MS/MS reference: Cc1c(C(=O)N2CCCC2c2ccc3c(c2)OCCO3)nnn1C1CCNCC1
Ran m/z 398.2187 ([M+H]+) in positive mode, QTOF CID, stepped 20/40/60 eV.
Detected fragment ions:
strong (>30%): 398.2189 [C21H28N5O3+] 301.1548 84.0812 [C5H10N+] 189.0912 [C12H13O2+] 262.1663 [C13H20N5O+] 82.0655 [C5H8N+] 190.0890 [C11H12NO2+]
medium (5-30%): 179.0932 [C8H11N4O+] 136.0765 [C8H10NO+] 272.1282 220.0973 [C12H14NO3+] 218.0814 [C12H12NO3+] 315.1450 [C16H19N4O3+] 149.0601 [C9H9O2+] 165.1029 175.0744 [C11H11O2+] 287.1394 244.0964 108.0819 167.1183
Collision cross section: 193.6
